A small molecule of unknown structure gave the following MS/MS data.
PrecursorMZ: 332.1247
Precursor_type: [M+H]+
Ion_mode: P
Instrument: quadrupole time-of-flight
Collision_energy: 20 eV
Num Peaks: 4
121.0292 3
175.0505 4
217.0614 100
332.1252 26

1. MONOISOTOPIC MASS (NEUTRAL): 331.1168
2. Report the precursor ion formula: C16H18N3O5+
3. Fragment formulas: 217.0614 C11H9N2O3+; 175.0505 C9H7N2O2+; 121.0292 C7H5O2+
4. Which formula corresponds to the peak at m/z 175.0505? C9H7N2O2+
5. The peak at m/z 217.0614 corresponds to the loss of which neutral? C5H9NO2
6. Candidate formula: C16H17N3O5
7. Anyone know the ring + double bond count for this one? 10
8. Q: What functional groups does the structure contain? carboxylic acid; amide; benzene ring; pyrrolidine
9. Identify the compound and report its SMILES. C(=O)(c1ccccc1OCc1noc(C)n1)N1CCC(C(=O)O)C1
